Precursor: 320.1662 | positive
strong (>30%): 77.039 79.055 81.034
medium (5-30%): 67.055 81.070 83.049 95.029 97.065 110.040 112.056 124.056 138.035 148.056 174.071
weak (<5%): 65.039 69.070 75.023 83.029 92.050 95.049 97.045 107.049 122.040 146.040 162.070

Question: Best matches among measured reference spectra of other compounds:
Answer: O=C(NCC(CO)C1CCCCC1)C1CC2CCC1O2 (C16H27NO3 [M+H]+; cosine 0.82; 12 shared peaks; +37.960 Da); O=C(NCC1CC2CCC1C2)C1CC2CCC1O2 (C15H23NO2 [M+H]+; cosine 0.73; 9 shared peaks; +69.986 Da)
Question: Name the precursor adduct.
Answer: [M+H]+
Question: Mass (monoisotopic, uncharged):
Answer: 319.1584
Question: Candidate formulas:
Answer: C18H22FNO3 (+1.7 ppm), C16H24F3NS (+2.4 ppm), C13H23ClFN5O (+4.4 ppm); 27 CHNOPSFCl formulas within 10 ppm
Question: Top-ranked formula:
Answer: C18H22FNO3
Question: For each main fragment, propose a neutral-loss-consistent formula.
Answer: 110.040 C6H5FN+; 95.029 C6H4F+; 81.034 C5H5O+; 79.055 C6H7+; 77.039 C6H5+
Question: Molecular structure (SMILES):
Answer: C1COCCC1N(C(=O)C1CC2CCC1O2)c1cccc(F)c1
Question: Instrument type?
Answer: Bruker timsTOF Pro 2
Question: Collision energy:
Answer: 60 eV
Question: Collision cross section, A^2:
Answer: 173.2
